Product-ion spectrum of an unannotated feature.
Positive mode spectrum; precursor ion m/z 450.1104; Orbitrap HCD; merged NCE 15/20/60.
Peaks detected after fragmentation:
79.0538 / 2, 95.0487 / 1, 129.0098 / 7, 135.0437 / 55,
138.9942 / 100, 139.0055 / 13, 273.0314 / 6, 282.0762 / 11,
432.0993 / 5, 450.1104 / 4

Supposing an [M+H]+ ion, M works out to 450.1104 - 1.0073 = 449.1031 Da.
149 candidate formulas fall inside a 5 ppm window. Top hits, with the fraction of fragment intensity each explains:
C25H20ClNO5 +0.3 ppm, 100%
C24H20NO6P +0.7 ppm, 100%
C20H17F2N3O7 -0.7 ppm, 100%
Fragments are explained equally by C25H20ClNO5 and C24H20NO6P; identified formula C25H20ClNO5 (+0.3 ppm, RDBE 16).
Peak-by-peak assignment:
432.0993 C25H19ClNO4+, loss of water (H2O)
282.0762 C16H12NO4+, loss of C9H9ClO
139.0055 C9HNO+, loss of C16H20ClO4
138.9942 C7H4ClO+, loss of C18H17NO4
135.0437 C8H7O2+, loss of C17H14ClNO3; methylenedioxybenzyl or methoxybenzoyl
Substructures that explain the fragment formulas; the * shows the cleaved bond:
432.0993 *C1(C(C)C(=O)c2ccc(Cl)cc2)C(=O)N(Cc2ccc3c(c2)OCO3)c2ccccc21
282.0762 *C1(O)C(=O)N(Cc2ccc3c(c2)OCO3)c2ccccc21
138.9942 *C(=O)c1ccc(Cl)cc1
135.0437 *Cc1ccc2c(c1)OCO2
Thus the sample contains 1-(1,3-benzodioxol-5-ylmethyl)-3-[2-(4-chlorophenyl)-1-methyl-2-oxoethyl]-3-hydroxy-1,3-dihydro-2H-indol-2-one (C25H20ClNO5), drawn as C1(O)(C(C)C(=O)c2ccc(Cl)cc2)C(=O)N(Cc2ccc3c(c2)OCO3)c2ccccc21.
Note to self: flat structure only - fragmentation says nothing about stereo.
